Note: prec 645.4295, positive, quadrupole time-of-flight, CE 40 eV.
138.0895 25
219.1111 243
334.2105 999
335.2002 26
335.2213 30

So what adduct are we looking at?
[2M+Na]+
Monoisotopic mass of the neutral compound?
311.2209
Candidate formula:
C16H29N3O3
Key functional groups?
amide, alcohol, urea
Putative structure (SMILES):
CN(C)C(=O)C1(CNC(=O)NC2(CO)CCCC2)CCCC1
Which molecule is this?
1-[({[1-(hydroxymethyl)cyclopentyl]carbamoyl}amino)methyl]-N,N-dimethylcyclopentane-1-carboxamide
